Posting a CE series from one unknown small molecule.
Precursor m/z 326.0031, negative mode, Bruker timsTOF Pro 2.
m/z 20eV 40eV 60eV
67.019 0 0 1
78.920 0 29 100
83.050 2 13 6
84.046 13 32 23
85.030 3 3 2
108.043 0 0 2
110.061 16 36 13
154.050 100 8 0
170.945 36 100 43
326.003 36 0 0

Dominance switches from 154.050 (C7H8NO3-) to 78.920 (Br-) across the collision energy range.
Adduct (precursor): [M-H]-. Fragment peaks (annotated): 170.945 C6H4BrO-, 154.050 C7H8NO3-, 110.061 C6H8NO-, 84.046 C4H6NO-, 83.050 C5H7O-, 78.920 Br-. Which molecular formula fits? C13H14BrNO4. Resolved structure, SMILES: O=C(NCC(Oc1ccc(Br)cc1)C(=O)O)C1CC1.
